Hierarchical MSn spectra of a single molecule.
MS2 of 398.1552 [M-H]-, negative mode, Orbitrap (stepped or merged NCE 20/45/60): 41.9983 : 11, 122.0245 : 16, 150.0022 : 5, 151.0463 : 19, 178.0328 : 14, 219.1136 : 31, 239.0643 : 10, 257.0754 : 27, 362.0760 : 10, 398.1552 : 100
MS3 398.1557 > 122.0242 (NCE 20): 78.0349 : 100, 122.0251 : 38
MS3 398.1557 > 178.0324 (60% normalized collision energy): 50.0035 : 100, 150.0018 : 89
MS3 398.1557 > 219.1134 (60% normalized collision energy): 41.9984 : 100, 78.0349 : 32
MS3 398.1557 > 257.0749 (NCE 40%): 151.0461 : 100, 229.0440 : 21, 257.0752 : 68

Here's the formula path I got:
C21H24N3O3S- -(C12H16N2O2)-> C9H8NOS-
C21H24N3O3S- -(C7H11NO2)-> C14H13N2OS-
Assigned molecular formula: C21H25N3O3S. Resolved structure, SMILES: C1CCc2sc(NC(=O)c3cccnc3)c(C(=O)NC3CCC(O)CC3)c2C1.
